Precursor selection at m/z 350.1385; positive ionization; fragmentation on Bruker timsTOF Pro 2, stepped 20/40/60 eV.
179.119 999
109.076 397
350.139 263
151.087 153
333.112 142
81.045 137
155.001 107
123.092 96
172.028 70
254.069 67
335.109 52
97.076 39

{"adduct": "[M+H]+", "candidate_formulas": "C16H20ClN5O2 (+1.9 ppm), C10H21F2N3O8 (+4.4 ppm), C12H26F2NO4PS (+6.9 ppm); 71 CHNOPSFCl formulas within 10 ppm", "formula": "C16H20ClN5O2", "smiles": "O=C(N)c1cnc(NC2CCCOC2c2cnn(CC)c2)c(Cl)c1", "name": "5-chloro-6-{[(2R,3S)-2-(1-ethyl-1H-pyrazol-4-yl)oxan-3-yl]amino}pyridine-3-carboxamide"}
